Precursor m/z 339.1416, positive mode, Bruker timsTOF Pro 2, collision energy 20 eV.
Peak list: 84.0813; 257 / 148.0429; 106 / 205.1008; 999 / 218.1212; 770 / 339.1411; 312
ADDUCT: [M+H]+
FORMULA: C13H26N2O4S2
GROUPS: sulfonamide; piperidine
SMILES: CC(C)(C)CS(=O)(=O)N1CCCC(N2CCCS2(=O)=O)C1
